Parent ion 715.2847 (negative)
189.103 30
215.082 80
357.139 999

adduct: [2M-H]-
formula: C18H22N4O2S
smiles: CCc1nc(NC(=O)NC(CO)Cc2c[nH]c3ccccc23)sc1C
instrument: Bruker timsTOF Pro 2
collision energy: 20 eV
ccs: 269.1
